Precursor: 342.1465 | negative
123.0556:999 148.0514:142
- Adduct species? [M+CH3COO]-
- Determine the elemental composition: C16H17N3O2
- Mass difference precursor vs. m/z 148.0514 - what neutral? C11H14O3
- rdbe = 10
- Putative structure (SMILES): COC1Cc2ccccc2N(C(=O)c2cnc(C)cn2)C1
- Library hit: 3-methoxy-1-(5-methylpyrazine-2-carbonyl)-1,2,3,4-tetrahydroquinoline
- Instrument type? Bruker timsTOF Pro 2
- Which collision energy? 60 eV
- Collision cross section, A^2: 191.9
